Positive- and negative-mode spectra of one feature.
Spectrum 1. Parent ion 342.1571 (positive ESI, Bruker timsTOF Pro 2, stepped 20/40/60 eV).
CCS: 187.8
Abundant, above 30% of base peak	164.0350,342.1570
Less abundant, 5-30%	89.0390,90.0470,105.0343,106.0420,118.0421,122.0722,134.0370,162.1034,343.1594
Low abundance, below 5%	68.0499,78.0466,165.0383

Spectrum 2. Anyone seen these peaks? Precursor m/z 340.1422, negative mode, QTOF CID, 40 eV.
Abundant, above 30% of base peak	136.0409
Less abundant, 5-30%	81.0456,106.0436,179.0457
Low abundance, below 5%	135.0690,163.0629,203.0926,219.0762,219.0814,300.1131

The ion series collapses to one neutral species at 341.1498 from 342.1571 as [M+H]+, 341.1495 from 340.1422 as [M-H]-.
Question: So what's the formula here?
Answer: C17H19N5O3
Question: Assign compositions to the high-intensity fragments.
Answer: from the [M+H]+ precursor, 164.0350 C8H6NO3+; 162.1034 C9H12N3+; 122.0722 C6H8N3+; 106.0420 C5H4N3+; 105.0343 C7H5O+
Question: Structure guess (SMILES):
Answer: Cc1cc([N+](=O)[O-])ccc1C(=O)NCc1nnc(C2CC2)n1C1CC1
